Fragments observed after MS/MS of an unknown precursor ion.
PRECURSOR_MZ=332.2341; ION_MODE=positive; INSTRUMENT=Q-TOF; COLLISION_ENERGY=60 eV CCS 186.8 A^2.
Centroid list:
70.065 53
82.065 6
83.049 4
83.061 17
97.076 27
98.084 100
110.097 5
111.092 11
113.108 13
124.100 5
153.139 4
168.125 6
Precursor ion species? [M+H]+
Neutral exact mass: 331.2260
Composition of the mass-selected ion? C19H30N3O2+
What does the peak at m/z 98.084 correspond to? C5H10N2+
So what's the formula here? C19H29N3O2
List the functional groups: amide; tertiary amine; benzene ring; piperazine
Give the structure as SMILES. Cc1ccc(NC(=O)CN2CCN(CC3CCOC3)CC2)c(C)c1
